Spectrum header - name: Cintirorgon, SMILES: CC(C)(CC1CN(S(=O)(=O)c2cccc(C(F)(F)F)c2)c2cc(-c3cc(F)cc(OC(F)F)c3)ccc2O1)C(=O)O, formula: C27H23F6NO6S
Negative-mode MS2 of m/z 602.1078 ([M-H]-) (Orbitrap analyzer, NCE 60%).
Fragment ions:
# Peak m/z	norm. int. %	Ion
145.0268	100	C7H4F3-
161.0217	4	C7H4F3O-
208.9886	18	C7H4F3O2S-
